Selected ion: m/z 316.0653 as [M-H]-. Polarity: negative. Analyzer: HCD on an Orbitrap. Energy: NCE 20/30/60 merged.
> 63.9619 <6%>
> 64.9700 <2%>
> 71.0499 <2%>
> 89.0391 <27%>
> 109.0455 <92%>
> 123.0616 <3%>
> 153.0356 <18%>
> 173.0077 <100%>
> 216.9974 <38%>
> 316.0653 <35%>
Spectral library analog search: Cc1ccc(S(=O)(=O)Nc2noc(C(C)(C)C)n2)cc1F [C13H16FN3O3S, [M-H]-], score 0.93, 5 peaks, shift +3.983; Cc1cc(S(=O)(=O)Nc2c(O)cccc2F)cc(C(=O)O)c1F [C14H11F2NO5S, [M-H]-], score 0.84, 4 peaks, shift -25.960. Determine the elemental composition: C13H16FNO5S. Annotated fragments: 216.9974 C8H6FO4S-; 173.0077 C7H6FO2S-; 109.0455 C7H6F-. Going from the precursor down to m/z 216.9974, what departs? C5H9NO. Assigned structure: CCC1(O)CN(S(=O)(=O)c2cc(C(=O)O)cc(F)c2C)C1.
